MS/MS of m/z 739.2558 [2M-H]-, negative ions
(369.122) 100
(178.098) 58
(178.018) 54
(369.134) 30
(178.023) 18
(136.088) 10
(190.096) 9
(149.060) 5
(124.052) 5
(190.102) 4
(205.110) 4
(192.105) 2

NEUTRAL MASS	370.1309
FORMULA	C18H19ClN6O
FRAGMENTS	178.098 C9H12N3O-, 178.018 C8H5ClN3-, 136.088 C7H10N3-, 124.052 C5H6N3O-
SMILES	n1cnc(N2CCCC(c3n[nH]cc3NC(C)=O)C2)c2ccc(Cl)cc12
NAME	N-{3-[1-(7-chloroquinazolin-4-yl)piperidin-3-yl]-1H-pyrazol-4-yl}acetamide
INSTRUMENT	Bruker timsTOF Pro 2
COLLISION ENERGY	60 eV
CCS	258.8
